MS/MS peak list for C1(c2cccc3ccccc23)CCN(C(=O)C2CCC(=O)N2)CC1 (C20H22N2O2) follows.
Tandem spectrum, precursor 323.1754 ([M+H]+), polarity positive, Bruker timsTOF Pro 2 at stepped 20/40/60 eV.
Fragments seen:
- major: 84.045 [C4H6NO+],212.144 [C15H18N+],323.176 [C20H23N2O2+]
- moderate: 84.082 [C5H10N+]
- minor: 195.114 [C10H15N2O2+]
CCS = 185.4
